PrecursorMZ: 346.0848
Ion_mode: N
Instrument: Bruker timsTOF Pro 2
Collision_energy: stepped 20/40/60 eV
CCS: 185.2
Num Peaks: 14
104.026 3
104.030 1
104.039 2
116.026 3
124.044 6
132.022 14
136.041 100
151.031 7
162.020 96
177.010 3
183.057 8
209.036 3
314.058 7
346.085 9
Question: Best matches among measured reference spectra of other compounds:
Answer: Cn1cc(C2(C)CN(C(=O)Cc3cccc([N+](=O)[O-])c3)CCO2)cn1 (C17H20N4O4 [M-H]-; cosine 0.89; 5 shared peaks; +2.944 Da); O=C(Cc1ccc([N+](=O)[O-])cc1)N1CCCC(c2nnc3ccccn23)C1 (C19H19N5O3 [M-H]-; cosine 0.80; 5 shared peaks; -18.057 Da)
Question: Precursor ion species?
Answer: [M-H]-
Question: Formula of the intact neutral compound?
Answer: C16H14FN3O5
Question: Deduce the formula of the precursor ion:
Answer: C16H13FN3O5-
Question: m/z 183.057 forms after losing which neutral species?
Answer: C8H5NO3
Question: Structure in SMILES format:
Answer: C(=O)(Nc1cc(NC(=O)Cc2ccc([N+](=O)[O-])cc2)ccc1F)OC
